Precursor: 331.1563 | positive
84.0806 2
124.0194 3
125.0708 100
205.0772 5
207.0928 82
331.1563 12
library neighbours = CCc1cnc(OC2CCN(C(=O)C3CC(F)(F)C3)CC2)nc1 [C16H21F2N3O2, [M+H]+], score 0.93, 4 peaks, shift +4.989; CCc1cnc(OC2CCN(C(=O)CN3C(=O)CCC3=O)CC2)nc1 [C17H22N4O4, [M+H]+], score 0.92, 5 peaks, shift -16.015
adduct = [M+H]+
formula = C17H19FN4O2
smiles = c1(CC)cnc(OC2CCN(C(=O)c3cncc(F)c3)CC2)nc1
instrument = Orbitrap ID-X
collision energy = 15% (normalized)
